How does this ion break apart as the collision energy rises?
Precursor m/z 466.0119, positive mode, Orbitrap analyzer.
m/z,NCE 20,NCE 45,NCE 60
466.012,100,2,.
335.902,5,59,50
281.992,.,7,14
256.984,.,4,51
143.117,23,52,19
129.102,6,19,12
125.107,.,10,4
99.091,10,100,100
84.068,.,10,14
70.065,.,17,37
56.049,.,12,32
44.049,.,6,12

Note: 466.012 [C19H22Br2N3O+] is the top peak at low CE, replaced by 99.091 [C5H11N2+] once the energy is high.
Precursor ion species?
[M+H]+
Determine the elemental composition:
C19H21Br2N3O
Assign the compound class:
Benzene and substituted derivatives / Biphenyls and derivatives
Best-matching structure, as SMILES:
OC(CN1CCNCC1)Cn1c2ccc(Br)cc2c2cc(Br)ccc21
